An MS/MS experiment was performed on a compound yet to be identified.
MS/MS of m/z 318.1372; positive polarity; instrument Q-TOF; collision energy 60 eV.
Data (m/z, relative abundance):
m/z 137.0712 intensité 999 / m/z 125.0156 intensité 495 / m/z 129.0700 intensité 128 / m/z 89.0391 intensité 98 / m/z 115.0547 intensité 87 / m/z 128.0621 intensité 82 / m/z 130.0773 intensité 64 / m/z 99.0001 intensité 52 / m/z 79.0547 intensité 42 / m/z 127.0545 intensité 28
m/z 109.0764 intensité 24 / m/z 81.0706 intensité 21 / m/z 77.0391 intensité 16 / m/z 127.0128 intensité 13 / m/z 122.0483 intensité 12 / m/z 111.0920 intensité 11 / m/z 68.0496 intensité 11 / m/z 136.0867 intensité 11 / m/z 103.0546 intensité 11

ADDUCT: [M+H]+
FORMULA: C17H20ClN3O
SMILES: Cc1nn(C)c(C)c1C(=O)N1CC(Cc2ccccc2Cl)C1
